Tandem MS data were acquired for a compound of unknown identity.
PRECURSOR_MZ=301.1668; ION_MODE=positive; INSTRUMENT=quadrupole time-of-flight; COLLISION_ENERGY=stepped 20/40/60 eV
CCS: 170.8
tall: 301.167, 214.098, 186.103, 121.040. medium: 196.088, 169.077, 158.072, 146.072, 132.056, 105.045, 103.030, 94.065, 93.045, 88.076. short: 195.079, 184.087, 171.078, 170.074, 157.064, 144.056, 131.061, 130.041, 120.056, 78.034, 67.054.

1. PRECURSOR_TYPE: [M+H]+
2. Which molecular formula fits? C16H20N4O2
3. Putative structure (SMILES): N#Cc1cccnc1N1CCCC(C(=O)N2CCOCC2)C1
